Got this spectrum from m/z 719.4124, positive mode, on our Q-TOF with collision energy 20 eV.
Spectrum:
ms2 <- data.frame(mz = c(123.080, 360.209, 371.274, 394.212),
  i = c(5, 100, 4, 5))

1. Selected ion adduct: [2M+H]+
2. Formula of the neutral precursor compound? C20H26FN3O2
3. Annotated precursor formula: C40H53F2N6O4+
4. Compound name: N-[1-(3-fluoropyridine-4-carbonyl)-2-methylpiperidin-4-yl]bicyclo[4.1.0]heptane-1-carboxamide
5. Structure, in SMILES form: C1CCCC2CC12C(=O)NC1CCN(C(=O)c2ccncc2F)C(C)C1
